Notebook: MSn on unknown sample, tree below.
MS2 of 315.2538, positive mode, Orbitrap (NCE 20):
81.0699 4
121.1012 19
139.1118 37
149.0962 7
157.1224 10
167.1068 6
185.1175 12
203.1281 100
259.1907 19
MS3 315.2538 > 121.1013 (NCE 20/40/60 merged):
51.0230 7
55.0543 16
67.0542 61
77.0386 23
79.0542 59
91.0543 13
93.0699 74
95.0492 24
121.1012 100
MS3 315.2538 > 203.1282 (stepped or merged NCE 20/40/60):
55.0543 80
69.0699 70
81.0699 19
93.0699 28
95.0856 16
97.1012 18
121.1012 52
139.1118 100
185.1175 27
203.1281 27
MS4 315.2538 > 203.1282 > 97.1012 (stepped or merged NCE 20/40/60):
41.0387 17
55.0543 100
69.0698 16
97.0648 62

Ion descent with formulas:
C18H35O4+ -(C9H22O4)-> C9H13+
C18H35O4+ -(C8H16)-> C10H19O4+ -(C3H6O4)-> C7H13+
adduct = [M+H]+
formula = C18H34O4
smiles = CCCCOC(=O)CCCCCCCCC(=O)OCCCC
name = Dibutyl sebacate
